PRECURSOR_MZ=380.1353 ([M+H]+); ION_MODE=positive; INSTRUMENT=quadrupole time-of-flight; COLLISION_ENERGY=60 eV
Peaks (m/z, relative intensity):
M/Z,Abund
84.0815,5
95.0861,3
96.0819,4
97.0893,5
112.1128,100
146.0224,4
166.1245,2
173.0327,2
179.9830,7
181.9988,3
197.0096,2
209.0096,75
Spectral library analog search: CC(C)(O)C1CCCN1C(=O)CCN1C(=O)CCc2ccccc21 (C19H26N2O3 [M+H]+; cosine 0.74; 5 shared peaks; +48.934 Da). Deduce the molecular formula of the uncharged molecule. C16H21ClF3N3O2. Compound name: 3-{[3-chloro-5-(trifluoromethyl)pyridin-2-yl]amino}-1-[2-(2-hydroxypropan-2-yl)pyrrolidin-1-yl]propan-1-one. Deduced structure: N(CCC(=O)N1CCCC1C(C)(C)O)c1ncc(C(F)(F)F)cc1Cl.
